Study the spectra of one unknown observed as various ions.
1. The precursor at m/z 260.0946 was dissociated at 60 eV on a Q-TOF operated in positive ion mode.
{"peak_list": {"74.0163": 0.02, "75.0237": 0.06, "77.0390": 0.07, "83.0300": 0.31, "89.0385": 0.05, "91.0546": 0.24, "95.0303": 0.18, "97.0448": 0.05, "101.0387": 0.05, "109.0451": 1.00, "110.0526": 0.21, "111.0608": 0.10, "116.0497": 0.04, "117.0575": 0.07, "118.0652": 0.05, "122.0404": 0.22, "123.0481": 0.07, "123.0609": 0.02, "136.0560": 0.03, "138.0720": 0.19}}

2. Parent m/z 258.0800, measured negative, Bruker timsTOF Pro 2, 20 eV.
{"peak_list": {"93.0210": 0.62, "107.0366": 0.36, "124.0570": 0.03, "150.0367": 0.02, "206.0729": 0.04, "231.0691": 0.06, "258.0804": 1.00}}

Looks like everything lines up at 259.0873 from 260.0946 as [M+H]+; 259.0873 from 258.0800 as [M-H]- neutral.
Formula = C12H10FN5O
Fragments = from the [M-H]- precursor, 231.0691 C11H8FN4O-; 107.0366 C4H3N4-; 93.0210 C3HN4-
Smiles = Cc1ccc(NC(=O)Cn2cnnc2C#N)cc1F
